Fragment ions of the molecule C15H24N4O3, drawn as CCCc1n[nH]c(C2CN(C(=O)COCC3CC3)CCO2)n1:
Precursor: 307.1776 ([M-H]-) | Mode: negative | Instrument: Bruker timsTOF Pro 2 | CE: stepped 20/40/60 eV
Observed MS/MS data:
mid-size peaks, 5-30%: m/z 123.0803	124.0875 [C6H10N3-]	136.0880 [C7H10N3-]	149.0835 [C7H9N4-]	150.0908 [C9H12NO-]	165.1145 [C8H13N4-]
big peaks, >30%: m/z 195.1253 [C9H15N4O-]	307.1784 [C15H23N4O3-]
